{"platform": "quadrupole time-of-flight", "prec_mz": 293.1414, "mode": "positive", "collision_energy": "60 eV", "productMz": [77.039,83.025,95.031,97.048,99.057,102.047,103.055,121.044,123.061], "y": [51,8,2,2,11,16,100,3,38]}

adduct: [M+H]+
candidate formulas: C9H20F4N4S (-1.2 ppm), C14H17FN4O2 (+1.9 ppm), C17H24S2 (+7.5 ppm), C11H21FN4O2S (-9.6 ppm); 22 CHNOPSFCl formulas within 10 ppm
formula: C14H17FN4O2
fragments: 123.061 C8H8F+, 99.057 C4H7N2O+, 77.039 C6H5+
groups: urea; benzene ring; aryl fluoride
smiles: Cc1noc(CCNC(=O)NC(C)c2ccc(F)cc2)n1
